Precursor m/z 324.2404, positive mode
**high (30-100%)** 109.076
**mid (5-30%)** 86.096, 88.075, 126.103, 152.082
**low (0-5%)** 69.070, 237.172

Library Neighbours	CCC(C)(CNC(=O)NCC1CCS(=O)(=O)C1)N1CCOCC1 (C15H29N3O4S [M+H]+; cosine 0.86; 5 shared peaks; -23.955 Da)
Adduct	[M+H]+
Formula	C16H29N5O2
Fragments	152.082 C7H10N3O+; 109.076 C6H9N2+; 86.096 C5H12N+
Smiles	CCC(C)(CNC(=O)NCCc1cnn(C)c1)N1CCOCC1
Instrument	Bruker timsTOF Pro 2
Collision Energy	40 eV
Ccs	171.4
